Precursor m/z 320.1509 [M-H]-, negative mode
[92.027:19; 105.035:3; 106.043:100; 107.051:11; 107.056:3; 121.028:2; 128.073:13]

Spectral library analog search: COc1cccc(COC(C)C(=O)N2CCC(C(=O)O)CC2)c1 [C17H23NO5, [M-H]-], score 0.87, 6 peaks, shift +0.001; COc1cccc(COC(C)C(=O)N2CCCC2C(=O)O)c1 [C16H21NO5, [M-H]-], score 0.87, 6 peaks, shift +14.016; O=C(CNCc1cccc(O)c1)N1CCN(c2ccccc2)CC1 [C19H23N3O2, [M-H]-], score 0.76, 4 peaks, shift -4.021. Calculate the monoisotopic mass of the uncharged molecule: 321.1576. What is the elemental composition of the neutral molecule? C17H23NO5. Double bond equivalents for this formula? 7. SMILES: COc1cccc(COC(C)C(=O)N2CCCCC2C(=O)O)c1. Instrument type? Bruker timsTOF Pro 2. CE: 60 eV. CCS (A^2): 175.0.
